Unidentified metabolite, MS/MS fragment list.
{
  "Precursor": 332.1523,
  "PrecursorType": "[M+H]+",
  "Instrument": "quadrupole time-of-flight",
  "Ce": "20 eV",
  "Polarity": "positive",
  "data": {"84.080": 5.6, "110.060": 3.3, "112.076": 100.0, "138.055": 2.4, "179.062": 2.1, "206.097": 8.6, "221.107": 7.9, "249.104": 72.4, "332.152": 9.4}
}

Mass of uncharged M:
331.1445
Precursor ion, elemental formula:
C16H19FN5O2+
Can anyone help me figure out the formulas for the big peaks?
249.104 C13H14FN2O2+; 206.097 C12H13FNO+; 112.076 C6H10NO+
Peak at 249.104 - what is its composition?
C13H14FN2O2+
Mass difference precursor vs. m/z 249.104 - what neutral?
C3H5N3
Which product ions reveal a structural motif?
84.080 = tetrahydropyridinium (piperidine type)
Formula:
C16H18FN5O2
How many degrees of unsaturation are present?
10
Detected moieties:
amide; urea; benzene ring; piperidine; pyrazole; aryl fluoride
Which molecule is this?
N4-(3-fluorophenyl)-N1-(1H-pyrazol-4-yl)piperidine-1,4-dicarboxamide
Predicted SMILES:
c1c(F)cccc1NC(=O)C1CCN(C(=O)Nc2cn[nH]c2)CC1
